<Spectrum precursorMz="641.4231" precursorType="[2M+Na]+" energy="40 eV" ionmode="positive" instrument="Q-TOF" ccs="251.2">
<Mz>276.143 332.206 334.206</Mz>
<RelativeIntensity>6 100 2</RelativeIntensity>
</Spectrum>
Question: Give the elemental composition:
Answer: C15H27N5O2
Question: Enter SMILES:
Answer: CNC(=O)C1(COC)CCCN1Cc1cn(C(C)(C)C)nn1
